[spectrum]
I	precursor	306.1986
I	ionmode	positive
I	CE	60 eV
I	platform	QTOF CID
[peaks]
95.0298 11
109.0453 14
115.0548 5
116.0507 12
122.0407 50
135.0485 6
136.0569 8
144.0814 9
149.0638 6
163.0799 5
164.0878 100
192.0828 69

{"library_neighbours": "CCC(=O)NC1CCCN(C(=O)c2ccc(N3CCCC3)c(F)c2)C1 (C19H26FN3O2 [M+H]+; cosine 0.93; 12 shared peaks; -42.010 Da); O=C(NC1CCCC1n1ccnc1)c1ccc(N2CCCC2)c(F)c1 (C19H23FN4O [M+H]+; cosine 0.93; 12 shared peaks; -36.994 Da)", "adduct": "[M+H]+", "formula": "C17H24FN3O", "precursor_ion": "C17H25FN3O+", "groups": "amide; primary amine; aniline nitrogen; benzene ring; pyrrolidine; aryl fluoride", "smiles": "NCC1CCCC1NC(=O)c1ccc(N2CCCC2)c(F)c1"}
